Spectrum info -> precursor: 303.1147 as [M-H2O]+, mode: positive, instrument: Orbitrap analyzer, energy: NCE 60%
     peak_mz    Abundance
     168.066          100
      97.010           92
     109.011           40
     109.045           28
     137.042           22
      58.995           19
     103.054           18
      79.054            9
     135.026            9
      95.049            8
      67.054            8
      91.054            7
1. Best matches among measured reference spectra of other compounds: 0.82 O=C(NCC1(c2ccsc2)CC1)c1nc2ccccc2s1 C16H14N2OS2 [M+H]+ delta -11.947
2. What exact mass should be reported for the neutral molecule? 321.1259
3. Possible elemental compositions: C14H19N5O2S (-0.4 ppm), C15H25Cl2NO2 (-1.3 ppm), C9H22F2N3O5P (-2.2 ppm); 23 CHNOPSFCl formulas within 5 ppm
4. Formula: C14H19N5O2S
5. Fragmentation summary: 67.054 C5H7+; 58.995 C2H3S+
